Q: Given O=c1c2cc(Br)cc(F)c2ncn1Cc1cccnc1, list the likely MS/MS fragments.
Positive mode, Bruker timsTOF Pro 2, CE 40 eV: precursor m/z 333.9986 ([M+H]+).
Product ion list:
# m/z	Int. [%]	label
65.0393	2
92.0503	79
93.0578	100	C6H7N+
108.0450	4
215.9450	5
226.9628	2	C8H5BrFN2+
237.0705	6	C14H8FN3+
254.0728	3	C14H9FN3O+
315.9887	33	C14H8BrFN3+
333.9991	43	C14H10BrFN3O+
